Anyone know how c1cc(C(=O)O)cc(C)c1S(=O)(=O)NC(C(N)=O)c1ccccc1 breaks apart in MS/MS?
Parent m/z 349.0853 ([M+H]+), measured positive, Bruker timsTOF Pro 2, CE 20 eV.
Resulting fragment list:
134.0608: 100
304.0639: 94
106.0658: 51
199.0064: 7
163.0511: 3
135.0448: 3
